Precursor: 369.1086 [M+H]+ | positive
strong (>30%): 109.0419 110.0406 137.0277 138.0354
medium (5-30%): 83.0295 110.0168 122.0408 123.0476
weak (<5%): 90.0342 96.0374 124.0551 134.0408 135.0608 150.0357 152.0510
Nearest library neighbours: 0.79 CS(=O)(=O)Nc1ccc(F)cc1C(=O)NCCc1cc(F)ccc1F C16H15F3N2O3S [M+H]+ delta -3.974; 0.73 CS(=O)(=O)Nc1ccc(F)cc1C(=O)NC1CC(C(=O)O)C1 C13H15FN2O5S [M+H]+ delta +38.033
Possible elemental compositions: C17H18F2N2O3S (+1.9 ppm), C18H25O2PS2 (-5.5 ppm), C15H17F5N2OS (+8.6 ppm); 141 CHNOPSFCl formulas within 10 ppm
Formula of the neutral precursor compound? C17H18F2N2O3S
Putative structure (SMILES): CC(Cc1ccccc1F)NC(=O)c1cc(F)ccc1NS(C)(=O)=O
Instrument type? Bruker timsTOF Pro 2
Collision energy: 60 eV
Collision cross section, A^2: 175.8
